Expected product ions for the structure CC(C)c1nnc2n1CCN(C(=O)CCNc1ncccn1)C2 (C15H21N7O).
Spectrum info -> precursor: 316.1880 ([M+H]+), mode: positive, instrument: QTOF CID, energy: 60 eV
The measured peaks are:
Mass	Abundance (%)
70.0653	7
79.0289	18
81.0448	11
96.0561	10
108.0559	100
112.0871	10
124.0874	34
167.1297	15
